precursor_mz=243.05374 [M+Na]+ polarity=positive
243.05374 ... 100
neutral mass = 220.0648
candidate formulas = C11H9FN2O2 (-1.3 ppm), C12H13O2P (-3.6 ppm), C13H13ClO (-4.4 ppm); 6 CHNOPSFCl formulas within 5 ppm
formula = C11H9FN2O2
instrument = Orbitrap ID-X
collision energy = NCE 15
